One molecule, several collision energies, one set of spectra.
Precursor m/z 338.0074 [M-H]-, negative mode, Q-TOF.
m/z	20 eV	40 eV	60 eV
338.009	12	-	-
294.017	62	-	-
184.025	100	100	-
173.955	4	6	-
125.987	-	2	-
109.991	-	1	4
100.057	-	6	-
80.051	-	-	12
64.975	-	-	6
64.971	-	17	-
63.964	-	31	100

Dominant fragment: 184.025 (C5H8F2NO2S-) at low energy, 63.964 (O2S-) at high energy.
Formula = C12H12ClF2NO4S
Smiles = c1(Cl)cc(C(=O)O)cc(S(=O)(=O)N(CC(F)F)C2CC2)c1
